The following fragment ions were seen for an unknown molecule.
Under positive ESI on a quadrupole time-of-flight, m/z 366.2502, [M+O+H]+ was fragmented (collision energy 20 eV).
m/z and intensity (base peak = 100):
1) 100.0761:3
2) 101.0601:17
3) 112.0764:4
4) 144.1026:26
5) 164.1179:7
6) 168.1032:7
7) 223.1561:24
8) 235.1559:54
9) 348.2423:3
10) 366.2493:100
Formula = C18H31N5O2
Smiles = COC1CC(CN(C)CC(=O)Nc2ccnn2C2CCCC2)N(C)C1
